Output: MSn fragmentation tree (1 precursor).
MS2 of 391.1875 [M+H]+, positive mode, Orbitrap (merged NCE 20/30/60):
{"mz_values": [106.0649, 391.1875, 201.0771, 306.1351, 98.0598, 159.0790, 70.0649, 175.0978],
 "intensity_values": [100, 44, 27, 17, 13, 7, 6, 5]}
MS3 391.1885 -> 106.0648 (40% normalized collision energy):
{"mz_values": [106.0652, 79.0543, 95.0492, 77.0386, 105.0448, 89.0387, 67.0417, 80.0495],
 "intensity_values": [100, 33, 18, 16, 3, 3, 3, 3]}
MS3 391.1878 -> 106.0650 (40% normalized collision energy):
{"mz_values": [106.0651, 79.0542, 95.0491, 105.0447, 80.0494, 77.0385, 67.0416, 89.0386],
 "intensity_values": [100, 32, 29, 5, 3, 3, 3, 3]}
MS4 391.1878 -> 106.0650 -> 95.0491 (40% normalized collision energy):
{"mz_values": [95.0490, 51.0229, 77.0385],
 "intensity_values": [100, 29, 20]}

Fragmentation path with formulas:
C21H23N6O2+ -(C14H15N5O2)-> C7H8N+
C21H23N6O2+ -(C14H15N5O2)-> C7H8N+
{"formula": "C21H22N6O2", "smiles": "O=C(NCc1ccc(-n2ccnc2)nc1)Nc1ccc(CN2CCCC2=O)cc1"}
